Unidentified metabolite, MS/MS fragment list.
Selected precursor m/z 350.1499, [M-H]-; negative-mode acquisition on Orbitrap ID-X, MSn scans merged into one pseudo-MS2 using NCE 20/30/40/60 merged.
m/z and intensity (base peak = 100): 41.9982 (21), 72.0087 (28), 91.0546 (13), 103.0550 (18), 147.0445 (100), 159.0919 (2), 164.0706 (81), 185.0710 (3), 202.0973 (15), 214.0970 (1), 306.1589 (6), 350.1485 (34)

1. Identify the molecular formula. C20H21N3O3
2. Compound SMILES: Cn1cnc2cc(CCC(=O)NC(Cc3ccccc3)C(=O)O)ccc21
